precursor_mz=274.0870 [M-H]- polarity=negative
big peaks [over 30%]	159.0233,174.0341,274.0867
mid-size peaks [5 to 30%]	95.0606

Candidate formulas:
C10H17N3O4S (+1.1 ppm), C13H16F3NS (-4.6 ppm), C11H18FN3S2 (+6.0 ppm), C14H9N7 (+8.5 ppm), C10H14FN3O5 (+9.2 ppm); 35 CHNOPSFCl formulas within 10 ppm
What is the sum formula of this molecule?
C10H17N3O4S
Can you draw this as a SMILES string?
Cc1cnn(C)c1S(=O)(=O)NC(C(=O)O)C(C)C
MS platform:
Bruker timsTOF Pro 2
Collision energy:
20 eV
CCS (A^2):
154.8
